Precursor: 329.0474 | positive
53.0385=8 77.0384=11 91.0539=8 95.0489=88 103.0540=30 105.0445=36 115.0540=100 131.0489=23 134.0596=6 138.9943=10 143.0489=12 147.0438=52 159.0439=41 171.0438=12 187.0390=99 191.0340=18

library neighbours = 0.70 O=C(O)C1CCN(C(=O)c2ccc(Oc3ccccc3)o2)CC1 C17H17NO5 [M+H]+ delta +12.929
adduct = [M+H]+
neutral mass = 328.0405
candidate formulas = C20H9ClN2O (-0.7 ppm), C17H12O5S (-1.3 ppm), C14H14Cl2F4 (-2.3 ppm); 54 CHNOPSFCl formulas within 5 ppm
formula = C17H12O5S
smiles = O=C(CS(=O)(=O)c1ccccc1)c1cc2ccccc2oc1=O
instrument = Orbitrap ID-X
collision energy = NCE 60
